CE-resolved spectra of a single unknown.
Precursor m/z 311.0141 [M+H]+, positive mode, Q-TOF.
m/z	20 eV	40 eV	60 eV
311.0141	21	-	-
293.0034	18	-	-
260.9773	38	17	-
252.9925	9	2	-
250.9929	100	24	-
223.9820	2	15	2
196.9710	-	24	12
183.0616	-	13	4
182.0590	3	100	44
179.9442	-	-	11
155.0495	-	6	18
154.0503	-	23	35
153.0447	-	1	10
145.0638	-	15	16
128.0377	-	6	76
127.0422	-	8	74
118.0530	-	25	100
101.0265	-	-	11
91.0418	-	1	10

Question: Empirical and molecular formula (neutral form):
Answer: C11H11BrN4O2
Question: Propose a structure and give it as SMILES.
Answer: c1(-n2cncn2)ccc(Br)cc1NC(=O)COC
